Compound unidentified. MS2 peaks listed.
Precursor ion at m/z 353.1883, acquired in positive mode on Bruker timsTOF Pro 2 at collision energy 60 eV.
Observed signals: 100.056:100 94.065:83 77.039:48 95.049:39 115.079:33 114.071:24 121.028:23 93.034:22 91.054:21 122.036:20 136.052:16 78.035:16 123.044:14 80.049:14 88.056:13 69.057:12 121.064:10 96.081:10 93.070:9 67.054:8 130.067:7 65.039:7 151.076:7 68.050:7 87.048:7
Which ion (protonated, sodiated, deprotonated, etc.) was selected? [M+H]+. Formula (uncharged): C18H25FN2O4. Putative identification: 4-[(2S,4R)-4-fluoro-1-[2-(2-methoxyphenoxy)ethyl]pyrrolidine-2-carbonyl]morpholine. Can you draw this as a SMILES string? C1(F)CC(C(=O)N2CCOCC2)N(CCOc2ccccc2OC)C1.
